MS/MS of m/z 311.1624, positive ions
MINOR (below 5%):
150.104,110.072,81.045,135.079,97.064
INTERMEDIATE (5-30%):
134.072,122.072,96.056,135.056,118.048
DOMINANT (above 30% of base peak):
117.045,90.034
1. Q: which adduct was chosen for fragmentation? [M+H]+
2. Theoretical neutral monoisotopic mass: 310.1542
3. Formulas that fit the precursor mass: C13H19FN6O2 (-0.7 ppm), C13H27O6P (+1.9 ppm), C16H18N6O (+2.9 ppm), C10H20F2N6O3 (-4.4 ppm), C11H18F4N6 (+7.1 ppm); 32 CHNOPSFCl formulas within 10 ppm
4. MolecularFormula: C16H18N6O
5. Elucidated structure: Cc1nc(C2CCCCN2C(=O)c2ccc(C#N)c(C)n2)n[nH]1
6. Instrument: Bruker timsTOF Pro 2
7. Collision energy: 60 eV
8. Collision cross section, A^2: 176.6
